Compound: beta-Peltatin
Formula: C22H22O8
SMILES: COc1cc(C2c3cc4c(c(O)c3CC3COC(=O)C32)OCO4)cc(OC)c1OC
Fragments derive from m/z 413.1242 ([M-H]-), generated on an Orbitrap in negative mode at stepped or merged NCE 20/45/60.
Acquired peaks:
138.0319	7
153.0556	6
159.0448	7
171.0447	4
172.0529	4
173.0604	12
200.0474	6
239.0702	4
256.0370	5
267.0651	5
279.0653	4
295.0594	8
296.0672	5
355.0801	20
383.0753	27
413.1223	100
